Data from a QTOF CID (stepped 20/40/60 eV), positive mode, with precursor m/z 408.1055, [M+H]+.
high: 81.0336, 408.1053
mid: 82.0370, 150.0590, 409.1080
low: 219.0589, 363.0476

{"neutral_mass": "407.0973", "candidate_formulas": "C20H23Cl2N3S (-1.8 ppm), C14H22Cl2F3N3O3 (-2.0 ppm), C18H21N3O4S2 (+2.2 ppm), C23H16ClF2N3 (-4.6 ppm), C17H20ClF2NO6 (+8.6 ppm); 184 CHNOPSFCl formulas within 10 ppm", "formula": "C18H21N3O4S2", "precursor_ion": "C18H22N3O4S2+", "fragments": "363.0476 C16H15N2O4S2+; 150.0590 C5H12NO2S+; 81.0336 C5H5O+", "smiles": "CN(C)S(=O)(=O)CCCSc1nc2ccccc2c(=O)n1Cc1ccco1"}
